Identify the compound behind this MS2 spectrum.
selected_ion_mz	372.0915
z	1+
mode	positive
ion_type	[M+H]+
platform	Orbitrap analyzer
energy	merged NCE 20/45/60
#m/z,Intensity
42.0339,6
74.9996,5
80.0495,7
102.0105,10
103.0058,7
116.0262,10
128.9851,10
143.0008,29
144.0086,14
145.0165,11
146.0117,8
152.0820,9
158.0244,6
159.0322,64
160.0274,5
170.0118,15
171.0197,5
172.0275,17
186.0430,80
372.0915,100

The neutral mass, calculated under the [M+H]+ assumption, is 372.0915 - 1.0073 = 371.0842 Da.
Formula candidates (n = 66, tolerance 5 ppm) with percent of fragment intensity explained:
C14H12F3N5O4 +0.2 ppm, 100%
C16H16ClF2N3O3 -1.6 ppm, 100%
C11H13F4N5O5 -2.9 ppm, 100%
Fragment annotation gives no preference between C16H16ClF2N3O3 and C14H12F3N5O4; C16H16ClF2N3O3 is the formula (-1.6 ppm, RDBE 9).
Key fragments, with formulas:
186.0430 C7H9ClN3O+, loss of C9H8F2O2
172.0275 C6H7ClN3O+, loss of C10H10F2O2
170.0118 C6H5ClN3O+, loss of C10H12F2O2
152.0820 C7H10N3O+, loss of C9H7ClF2O2
145.0165 C5H6ClN2O+, loss of C11H11F2NO2
143.0008 C5H4ClN2O+, loss of C11H13F2NO2
128.9851 C4H2ClN2O+, loss of C12H15F2NO2
103.0058 C3H4ClN2+, loss of C13H13F2NO3
42.0339 C2H4N+, loss of C14H13ClF2N2O3
Identified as COc1ncc(Cl)c(N2CCOC(c3ccc(OC(F)F)cc3)C2)n1 (molecular formula C16H16ClF2N3O3).
